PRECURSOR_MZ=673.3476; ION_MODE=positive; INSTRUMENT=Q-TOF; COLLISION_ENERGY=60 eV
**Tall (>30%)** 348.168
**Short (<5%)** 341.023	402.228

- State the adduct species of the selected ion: [2M+Na]+
- Monoisotopic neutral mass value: 325.1790
- Neutral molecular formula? C19H23N3O2
- Precursor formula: C38H46N6NaO4+
